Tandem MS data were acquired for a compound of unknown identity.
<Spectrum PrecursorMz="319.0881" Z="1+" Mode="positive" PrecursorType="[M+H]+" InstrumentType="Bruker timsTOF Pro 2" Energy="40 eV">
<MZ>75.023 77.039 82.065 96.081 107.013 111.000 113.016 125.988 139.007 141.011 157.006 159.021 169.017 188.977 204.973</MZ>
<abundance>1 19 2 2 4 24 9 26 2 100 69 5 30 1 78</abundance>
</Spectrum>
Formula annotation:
C13H19ClN2O3S
Can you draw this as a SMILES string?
COc1ccc(S(=O)(=O)N2CCC(N)CC2C)cc1Cl
